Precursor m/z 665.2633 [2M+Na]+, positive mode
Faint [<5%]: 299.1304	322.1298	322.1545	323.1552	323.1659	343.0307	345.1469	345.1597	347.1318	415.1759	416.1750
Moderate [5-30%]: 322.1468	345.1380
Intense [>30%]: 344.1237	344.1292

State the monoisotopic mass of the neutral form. 321.1376. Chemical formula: C17H20FNO4. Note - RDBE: 8. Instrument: Bruker timsTOF Pro 2. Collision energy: 20 eV. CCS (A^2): 260.5.
